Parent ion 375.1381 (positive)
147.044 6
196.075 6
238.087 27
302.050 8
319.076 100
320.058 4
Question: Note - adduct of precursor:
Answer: [M+H]+
Question: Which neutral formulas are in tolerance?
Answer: C11H22Cl2F2N8 (-1.2 ppm), C13H21F3N2O7 (+2.0 ppm), C19H22N2O4S (+2.1 ppm), C12H17ClF2N10 (+3.7 ppm), C20H15FN6O (+4.5 ppm); 116 CHNOPSFCl formulas within 10 ppm
Question: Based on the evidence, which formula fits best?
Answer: C19H22N2O4S
Question: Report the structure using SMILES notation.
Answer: CC(C)(C)NS(=O)(=O)c1cccc(NC(=O)c2ccc3c(c2)CCO3)c1
Question: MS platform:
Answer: Bruker timsTOF Pro 2
Question: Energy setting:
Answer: 20 eV
Question: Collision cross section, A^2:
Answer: 213.6
